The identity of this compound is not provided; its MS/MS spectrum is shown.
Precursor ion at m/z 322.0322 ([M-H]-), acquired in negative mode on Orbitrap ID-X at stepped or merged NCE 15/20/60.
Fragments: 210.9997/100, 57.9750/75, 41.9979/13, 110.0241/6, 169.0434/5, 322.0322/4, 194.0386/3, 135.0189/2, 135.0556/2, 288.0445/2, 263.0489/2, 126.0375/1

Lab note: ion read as [M-H]-, so M = 322.0322 + 1.0073 = 323.0395 Da.
The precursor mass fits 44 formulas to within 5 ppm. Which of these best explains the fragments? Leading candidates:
C12H15ClFNO4S +0.1 ppm, 98%
C11H15FNO5PS +0.7 ppm, 98%
C13H13N3O3S2 -1.1 ppm, 100%
C7H12F3N3O6S -1.3 ppm, 98%
C8H14ClN7OS2 +1.5 ppm, 99%
The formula C13H13N3O3S2 best accounts for the observed fragments, at -1.1 ppm and RDBE 9.
The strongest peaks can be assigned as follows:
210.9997 C8H7N2OS2-, loss of C5H5NO2
169.0434 C7H9N2OS-, loss of C6H3NO2S
110.0241 C5H4NO2-, loss of C8H8N2OS2
57.9750 CNS-, loss of C12H12N2O3S
41.9979 CNO-, loss of C12H12N2O2S2; cyanate
Which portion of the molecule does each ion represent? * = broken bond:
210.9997 *C(=S)Nc1sc(C)c(C)c1C(N)=O
169.0434 *Nc1sc(C)c(C)c1C(N)=O
110.0241 *NC(=O)c1ccco1
We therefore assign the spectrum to Cc1sc(NC(=S)NC(=O)c2ccco2)c(C(N)=O)c1C, a compound of formula C13H13N3O3S2.
